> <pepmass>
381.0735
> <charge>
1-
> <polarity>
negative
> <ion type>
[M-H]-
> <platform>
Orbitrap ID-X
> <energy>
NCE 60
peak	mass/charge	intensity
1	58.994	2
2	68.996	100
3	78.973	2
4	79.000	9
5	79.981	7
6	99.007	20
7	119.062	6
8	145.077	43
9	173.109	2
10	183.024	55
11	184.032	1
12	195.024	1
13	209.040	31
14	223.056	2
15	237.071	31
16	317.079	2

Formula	C14H17F3N2O5S
Smiles	NS(=O)(=O)c1ccc(N2CCCC(OCC(F)(F)F)C2)c(C(=O)O)c1
Name	5-sulfamoyl-2-[3-(2,2,2-trifluoroethoxy)piperidin-1-yl]benzoic acid
